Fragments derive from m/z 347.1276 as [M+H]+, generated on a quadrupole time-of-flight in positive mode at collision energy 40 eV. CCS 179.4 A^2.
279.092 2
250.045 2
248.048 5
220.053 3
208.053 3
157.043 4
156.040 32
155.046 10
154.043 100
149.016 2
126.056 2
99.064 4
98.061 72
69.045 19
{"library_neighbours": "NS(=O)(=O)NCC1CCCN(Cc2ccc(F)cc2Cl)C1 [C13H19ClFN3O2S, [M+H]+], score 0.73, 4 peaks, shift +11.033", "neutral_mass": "346.1197", "formula": "C17H19ClN4O2", "fragments": "248.048 C13H11ClNO2+, 154.043 C8H9ClN+, 98.061 C5H8NO+, 69.045 C3H5N2+", "smiles": "CN1C(=O)CC(C(=O)NCCn2ccnc2)C1c1cccc(Cl)c1", "name": "2-(3-chlorophenyl)-N-[2-(1H-imidazol-1-yl)ethyl]-1-methyl-5-oxopyrrolidine-3-carboxamide"}
